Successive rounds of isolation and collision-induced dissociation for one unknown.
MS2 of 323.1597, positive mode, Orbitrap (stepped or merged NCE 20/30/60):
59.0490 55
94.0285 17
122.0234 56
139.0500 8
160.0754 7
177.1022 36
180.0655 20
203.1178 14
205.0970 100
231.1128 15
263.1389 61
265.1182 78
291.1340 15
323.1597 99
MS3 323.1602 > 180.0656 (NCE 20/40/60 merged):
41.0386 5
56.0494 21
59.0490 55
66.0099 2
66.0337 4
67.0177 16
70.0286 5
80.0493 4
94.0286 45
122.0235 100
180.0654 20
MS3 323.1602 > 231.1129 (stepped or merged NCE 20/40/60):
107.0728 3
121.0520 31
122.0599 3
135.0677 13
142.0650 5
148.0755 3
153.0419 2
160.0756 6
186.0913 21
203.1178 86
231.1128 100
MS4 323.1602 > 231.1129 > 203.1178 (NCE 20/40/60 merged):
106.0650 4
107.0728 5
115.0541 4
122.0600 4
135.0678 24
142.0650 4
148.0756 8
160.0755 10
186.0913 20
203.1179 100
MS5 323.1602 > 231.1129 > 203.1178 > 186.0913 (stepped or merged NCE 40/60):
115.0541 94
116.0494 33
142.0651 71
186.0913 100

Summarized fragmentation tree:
C16H23N2O5+ -(C7H13NO2)-> C9H10NO3+
C16H23N2O5+ -(C3H8O3)-> C13H15N2O2+ -(CO)-> C12H15N2O+ -(H3N)-> C12H12NO+
Precursor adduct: [M+H]+. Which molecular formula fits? C16H22N2O5. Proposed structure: COCCOc1cc(C(=O)NC2(C(=O)OC)CCCC2)ccn1.
